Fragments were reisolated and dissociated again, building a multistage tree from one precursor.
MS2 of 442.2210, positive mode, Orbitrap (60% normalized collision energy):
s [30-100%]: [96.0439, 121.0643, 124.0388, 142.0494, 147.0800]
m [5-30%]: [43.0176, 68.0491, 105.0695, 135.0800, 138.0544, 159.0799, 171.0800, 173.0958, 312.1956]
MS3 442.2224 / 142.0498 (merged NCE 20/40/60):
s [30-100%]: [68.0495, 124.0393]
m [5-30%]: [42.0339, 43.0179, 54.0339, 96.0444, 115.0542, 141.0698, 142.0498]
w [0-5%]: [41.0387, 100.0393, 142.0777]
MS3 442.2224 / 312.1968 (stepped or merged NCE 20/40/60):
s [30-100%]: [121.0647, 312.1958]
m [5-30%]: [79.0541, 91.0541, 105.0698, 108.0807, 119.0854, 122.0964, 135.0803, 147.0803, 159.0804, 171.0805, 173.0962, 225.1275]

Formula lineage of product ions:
C25H32NO6+, minus C19H24O3 gives C6H8NO3+
C25H32NO6+, minus C5H6O4 gives C20H26NO2+
ADDUCT: [M+H]+
FORMULA: C25H31NO6
SMILES: CC(=O)OCC(=O)C12N=C(C)OC1CC1C3CCC4=CC(=O)C=CC4(C)C3C(O)CC12C
NAME: Deflazacort
